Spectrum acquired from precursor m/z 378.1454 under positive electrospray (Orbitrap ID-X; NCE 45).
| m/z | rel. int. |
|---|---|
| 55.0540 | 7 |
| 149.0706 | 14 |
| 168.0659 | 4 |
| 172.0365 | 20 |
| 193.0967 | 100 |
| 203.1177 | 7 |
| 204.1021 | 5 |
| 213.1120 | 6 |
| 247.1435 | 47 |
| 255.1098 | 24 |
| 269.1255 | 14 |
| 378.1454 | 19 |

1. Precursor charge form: [M+Na]+
2. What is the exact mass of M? 355.1566
3. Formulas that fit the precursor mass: C16H25N3O4S (-1.1 ppm), C10H26N7O3PS (+1.8 ppm), C13H23F2N3O6 (+1.9 ppm), C17H21N7S (-4.9 ppm); 28 CHNOPSFCl formulas within 5 ppm
4. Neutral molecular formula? C16H25N3O4S
5. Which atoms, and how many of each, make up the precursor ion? C16H25N3NaO4S+
6. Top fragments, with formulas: 269.1255 C14H18N2NaO2+, 255.1098 C13H16N2NaO2+, 247.1435 C14H19N2O2+, 203.1177 C12H15N2O+, 193.0967 C10H13N2O2+, 172.0365 C8H7NNaO2+, 149.0706 C8H9N2O+, 55.0540 C4H7+
7. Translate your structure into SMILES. Cc1cc(C)n(CC2CC2)c(=O)c1C(=O)NCCS(=O)(=O)N(C)C
